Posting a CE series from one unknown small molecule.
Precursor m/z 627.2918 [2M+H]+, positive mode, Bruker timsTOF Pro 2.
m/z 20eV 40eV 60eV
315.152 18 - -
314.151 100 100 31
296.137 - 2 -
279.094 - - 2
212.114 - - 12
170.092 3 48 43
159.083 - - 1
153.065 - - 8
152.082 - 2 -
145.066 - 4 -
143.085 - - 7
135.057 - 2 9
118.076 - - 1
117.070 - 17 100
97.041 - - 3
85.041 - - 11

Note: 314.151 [C17H20N3O3+] is the top peak at low CE, replaced by 117.070 [C9H9+] once the energy is high.
Candidate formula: C17H19N3O3. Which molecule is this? N-[(3S,4S)-4-(1H-pyrazol-4-yloxy)oxolan-3-yl]-2,3-dihydro-1H-indene-2-carboxamide. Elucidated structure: C1(Oc2cn[nH]c2)COCC1NC(=O)C1Cc2ccccc2C1.
